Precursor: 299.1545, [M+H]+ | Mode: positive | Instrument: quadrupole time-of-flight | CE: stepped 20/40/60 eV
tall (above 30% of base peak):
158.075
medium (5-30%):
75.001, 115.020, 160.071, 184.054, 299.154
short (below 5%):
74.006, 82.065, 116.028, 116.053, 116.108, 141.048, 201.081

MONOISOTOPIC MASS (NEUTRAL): 298.1463. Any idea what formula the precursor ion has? C13H23N4O2S+. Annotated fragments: 201.081 C7H13N4OS+, 184.054 C7H10N3OS+, 158.075 C6H12N3S+. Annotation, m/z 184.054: C7H10N3OS+. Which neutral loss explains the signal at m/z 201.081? C6H10O. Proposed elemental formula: C13H22N4O2S. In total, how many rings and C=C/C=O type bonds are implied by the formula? 5. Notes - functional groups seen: urea. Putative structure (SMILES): CC(C)Cc1nnc(NC(=O)NC2(C)CCOCC2)s1.
